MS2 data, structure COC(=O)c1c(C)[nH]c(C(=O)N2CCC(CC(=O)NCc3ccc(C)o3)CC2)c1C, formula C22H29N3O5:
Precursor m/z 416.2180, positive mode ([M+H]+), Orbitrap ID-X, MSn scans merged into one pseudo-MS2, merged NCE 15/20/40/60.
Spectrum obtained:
x: 41.0386, height: 0.07, annotation: C3H5+
x: 43.0178, height: 0.35, annotation: C2H3O+
x: 55.0542, height: 0.02, annotation: C4H7+
x: 65.0385, height: 0.05, annotation: C5H5+
x: 67.0541, height: 0.06, annotation: C5H7+
x: 82.0650, height: 0.18, annotation: C5H8N+
x: 95.0490, height: 1.00, annotation: C6H7O+
x: 123.0439, height: 0.04, annotation: C7H7O2+
x: 126.0912, height: 0.24, annotation: C7H12NO+
x: 143.1177, height: 0.03, annotation: C7H15N2O+
x: 237.1597, height: 0.31, annotation: C13H21N2O2+
x: 263.1390, height: 0.03, annotation: C14H19N2O3+
